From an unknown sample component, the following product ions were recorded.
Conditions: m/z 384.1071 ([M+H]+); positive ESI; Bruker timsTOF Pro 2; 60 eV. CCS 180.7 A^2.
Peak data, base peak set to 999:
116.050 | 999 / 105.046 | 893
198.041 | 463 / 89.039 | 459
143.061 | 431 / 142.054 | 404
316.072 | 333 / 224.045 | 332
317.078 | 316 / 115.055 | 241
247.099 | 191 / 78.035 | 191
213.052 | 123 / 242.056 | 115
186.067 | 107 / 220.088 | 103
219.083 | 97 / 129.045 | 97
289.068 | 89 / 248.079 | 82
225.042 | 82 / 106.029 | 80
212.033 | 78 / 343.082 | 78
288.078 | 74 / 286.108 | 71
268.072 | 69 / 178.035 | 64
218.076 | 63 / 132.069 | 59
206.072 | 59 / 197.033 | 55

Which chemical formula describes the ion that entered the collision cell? C19H13F3N5O+
Fragment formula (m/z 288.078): C15H9F3N3+
Neutral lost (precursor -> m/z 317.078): C3H3N2
Q: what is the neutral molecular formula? C19H12F3N5O
Functional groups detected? benzene ring; pyridine; pyrazole; pyrimidine; trifluoromethyl
Give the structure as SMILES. FC(F)(F)c1cc(Oc2ccc(-n3cccn3)cc2)nc(-c2cccnc2)n1
